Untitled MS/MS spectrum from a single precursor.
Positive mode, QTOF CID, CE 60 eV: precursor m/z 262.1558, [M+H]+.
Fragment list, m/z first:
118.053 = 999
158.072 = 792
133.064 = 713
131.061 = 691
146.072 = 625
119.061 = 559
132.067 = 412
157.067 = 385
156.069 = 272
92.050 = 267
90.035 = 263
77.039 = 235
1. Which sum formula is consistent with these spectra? C14H19N3O2
2. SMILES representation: COCC1CC(OC)CN1c1nc2ccccc2[nH]1
